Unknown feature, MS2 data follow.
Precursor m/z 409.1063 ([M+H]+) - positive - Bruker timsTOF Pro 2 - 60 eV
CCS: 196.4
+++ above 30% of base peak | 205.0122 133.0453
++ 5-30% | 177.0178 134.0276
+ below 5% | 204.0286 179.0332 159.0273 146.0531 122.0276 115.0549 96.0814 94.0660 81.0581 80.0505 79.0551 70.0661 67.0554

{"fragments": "205.0122 C11H6FOS+, 177.0178 C10H6FS+, 134.0276 C4H8NO2S+, 96.0814 C6H10N+", "formula": "C19H21FN2O3S2", "rdbe": "10", "groups": "amide; sulfonamide; benzene ring; thiophene; aryl fluoride", "smiles": "O=C(NC(CN1CCCS1(=O)=O)C1CC1)c1ccc(-c2ccccc2F)s1"}
